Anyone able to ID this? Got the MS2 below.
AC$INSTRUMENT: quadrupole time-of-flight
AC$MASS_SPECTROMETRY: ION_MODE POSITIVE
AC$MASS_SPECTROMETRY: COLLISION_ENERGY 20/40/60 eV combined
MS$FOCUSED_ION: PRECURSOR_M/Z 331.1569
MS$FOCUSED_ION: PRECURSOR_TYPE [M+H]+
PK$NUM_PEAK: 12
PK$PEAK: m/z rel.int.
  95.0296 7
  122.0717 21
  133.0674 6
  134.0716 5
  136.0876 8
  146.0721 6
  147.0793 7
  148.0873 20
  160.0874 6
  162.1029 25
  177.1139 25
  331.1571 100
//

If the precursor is [M+H]+, then M = 331.1569 - 1.0073 = 330.1496 Da.
Mass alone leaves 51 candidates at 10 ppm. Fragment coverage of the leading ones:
C10H19FN10S -0.8 ppm, 100%
C17H19FN4O2 +1.3 ppm, 100%
C14H20F2N4O3 -2.2 ppm, 100%
C15H24FN2O3P -3.7 ppm, 100%
C16H23FO6 +5.3 ppm, 100%
Coverage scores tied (C17H19FN4O2, C16H23FO6); formula set to C17H19FN4O2 (+1.3 ppm, RDBE 10).
Assign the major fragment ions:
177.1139 C9H13N4+, loss of C8H7FO2
162.1029 C9H12N3+, loss of C8H8FNO2
148.0873 C8H10N3+, loss of C9H10FNO2
122.0717 C6H8N3+, loss of C11H12FNO2
95.0296 C6H4F+, loss of C11H16N4O2
Interpreted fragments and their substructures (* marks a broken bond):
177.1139 *N1CCCC(c2ccnc(N)n2)C1
95.0296 *c1ccc(F)cc1
Verdict: Nc1nccc(C2CCCN(C(=O)COc3ccc(F)cc3)C2)n1 (formula C17H19FN4O2).
